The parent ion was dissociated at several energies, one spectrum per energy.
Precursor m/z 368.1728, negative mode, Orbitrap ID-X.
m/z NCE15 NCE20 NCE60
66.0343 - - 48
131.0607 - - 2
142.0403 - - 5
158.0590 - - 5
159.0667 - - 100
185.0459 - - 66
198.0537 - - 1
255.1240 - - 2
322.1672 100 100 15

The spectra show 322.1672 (C18H20N5O-) as the strongest signal at low energy, with 159.0667 (C8H7N4-) taking its place at high energy.
Which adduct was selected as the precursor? [M+HCOO]-
Peak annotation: 322.1672 C18H20N5O-; 185.0459 C9H5N4O-; 159.0667 C8H7N4-; 66.0343 C4H4N-
Which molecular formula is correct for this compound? C18H21N5O
Connectivity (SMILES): CC(C)CC(C(=O)Nc1cccc(-c2ncn[nH]2)c1)n1cccc1
